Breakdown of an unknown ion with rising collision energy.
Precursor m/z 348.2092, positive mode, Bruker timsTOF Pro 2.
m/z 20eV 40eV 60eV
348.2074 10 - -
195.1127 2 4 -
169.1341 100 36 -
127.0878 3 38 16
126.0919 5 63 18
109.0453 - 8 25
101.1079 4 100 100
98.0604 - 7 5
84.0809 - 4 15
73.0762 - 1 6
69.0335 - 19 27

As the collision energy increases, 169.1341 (C9H17N2O+) gives way to 101.1079 (C5H13N2+) as the dominant ion.
1. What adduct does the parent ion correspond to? [M+H]+
2. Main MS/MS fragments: 169.1341 C9H17N2O+; 127.0878 C6H11N2O+; 126.0919 C7H12NO+; 109.0453 C7H6F+; 101.1079 C5H13N2+; 84.0809 C5H10N+; 69.0335 C4H5O+
3. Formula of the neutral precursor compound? C19H26FN3O2
4. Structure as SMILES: CC(Cc1ccccc1F)NC(=O)N1CCCN(C(=O)C2CC2)CC1
